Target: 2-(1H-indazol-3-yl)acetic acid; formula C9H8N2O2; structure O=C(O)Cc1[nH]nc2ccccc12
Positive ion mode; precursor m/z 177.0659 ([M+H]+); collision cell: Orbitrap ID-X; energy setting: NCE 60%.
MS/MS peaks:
51.0228 ... 3 | 53.0384 ... 4 | 77.0383 ... 23 C6H5+ | 86.0032 ... 8 | 95.0488 ... 55 | 103.0539 ... 6 | 104.0491 ... 65 | 105.0444 ... 12 | 131.0600 ... 100 C8H7N2+
